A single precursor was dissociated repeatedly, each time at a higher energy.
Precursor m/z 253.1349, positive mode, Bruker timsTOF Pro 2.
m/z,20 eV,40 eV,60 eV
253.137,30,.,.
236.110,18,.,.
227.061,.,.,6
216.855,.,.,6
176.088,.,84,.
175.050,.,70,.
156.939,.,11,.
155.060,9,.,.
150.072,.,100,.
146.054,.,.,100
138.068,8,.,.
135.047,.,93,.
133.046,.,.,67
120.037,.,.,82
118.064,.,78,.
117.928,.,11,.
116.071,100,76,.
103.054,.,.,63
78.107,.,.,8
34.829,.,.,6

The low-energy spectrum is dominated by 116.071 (C5H10NO2+), the high-energy spectrum by 146.054 (C10H7F+).
Which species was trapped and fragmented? [M+H]+. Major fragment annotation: 236.110 C13H15FNO2+, 176.088 C11H11FN+, 150.072 C9H9FN+, 146.054 C10H7F+, 135.047 C8H6FN+, 133.046 C9H6F+, 120.037 C8H5F+, 118.064 C8H8N+. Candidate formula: C13H17FN2O2. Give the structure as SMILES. C(=O)(COC)N1CCNCC1c1cccc(F)c1.
